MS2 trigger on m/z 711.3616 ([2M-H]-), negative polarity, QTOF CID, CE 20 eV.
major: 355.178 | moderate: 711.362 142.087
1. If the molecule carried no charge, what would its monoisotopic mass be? 356.1848
2. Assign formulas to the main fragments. 355.178 C19H23N4O3-, 142.087 C7H12NO2-
3. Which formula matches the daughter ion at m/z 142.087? C7H12NO2-
4. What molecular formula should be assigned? C19H24N4O3
5. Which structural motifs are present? carboxylic acid; urea; benzene ring; pyrazole
6. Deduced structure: C1CC(C(=O)O)CCC1NC(=O)Nc1cc(C)nn1Cc1ccccc1
